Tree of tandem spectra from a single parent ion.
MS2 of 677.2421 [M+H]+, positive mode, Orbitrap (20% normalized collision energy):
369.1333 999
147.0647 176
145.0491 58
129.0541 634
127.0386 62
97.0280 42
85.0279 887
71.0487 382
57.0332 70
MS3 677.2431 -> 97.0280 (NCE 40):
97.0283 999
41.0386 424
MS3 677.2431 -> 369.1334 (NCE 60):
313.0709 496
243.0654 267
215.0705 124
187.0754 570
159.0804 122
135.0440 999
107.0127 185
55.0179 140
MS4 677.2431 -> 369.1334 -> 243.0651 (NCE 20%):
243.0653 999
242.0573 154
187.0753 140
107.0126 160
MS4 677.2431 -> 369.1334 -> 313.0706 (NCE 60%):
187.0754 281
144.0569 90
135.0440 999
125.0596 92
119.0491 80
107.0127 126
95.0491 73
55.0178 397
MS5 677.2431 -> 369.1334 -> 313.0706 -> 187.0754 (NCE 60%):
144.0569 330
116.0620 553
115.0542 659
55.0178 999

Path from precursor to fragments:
C33H41O15+ -(C28H36O13)-> C5H5O2+
C33H41O15+ -(C12H20O9)-> C21H21O6+ -(C7H10O2)-> C14H11O4+
C33H41O15+ -(C12H20O9)-> C21H21O6+ -(C4H8)-> C17H13O6+
formula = C33H40O15
np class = Shikimates and Phenylpropanoids > Flavonoids > Flavonols
smiles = c1cc(OC)ccc1-c1oc2c(CC=C(C)C)c(O)cc(O)c2c(=O)c1OC1OC(C)C(O)C(O)C1OC1OC(CO)C(O)C(O)C1O
name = Sagittatoside A
